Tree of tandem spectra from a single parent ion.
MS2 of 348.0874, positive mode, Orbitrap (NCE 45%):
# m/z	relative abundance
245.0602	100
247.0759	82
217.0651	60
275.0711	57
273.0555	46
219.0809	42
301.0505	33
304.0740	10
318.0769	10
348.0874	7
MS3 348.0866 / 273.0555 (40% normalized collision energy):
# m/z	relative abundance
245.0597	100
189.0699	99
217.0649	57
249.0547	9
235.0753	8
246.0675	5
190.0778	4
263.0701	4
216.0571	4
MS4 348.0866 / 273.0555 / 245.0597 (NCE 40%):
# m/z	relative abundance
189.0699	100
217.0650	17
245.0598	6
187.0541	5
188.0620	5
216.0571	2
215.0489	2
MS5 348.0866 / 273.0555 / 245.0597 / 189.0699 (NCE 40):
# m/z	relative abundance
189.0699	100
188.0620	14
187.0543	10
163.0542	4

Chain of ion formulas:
C20H14NO5+, minus C2H5NO2 gives C18H9O3+, minus CO gives C17H9O2+, minus C2O2 gives C15H9+
ADDUCT	[M+H]+
FORMULA	C20H13NO5
SMILES	O=C1NCc2c1cc1ccc3c(c1c2-c1ccc2c(c1)OCO2)OCO3
NAME	Helioxanthin derivative 5-4-2
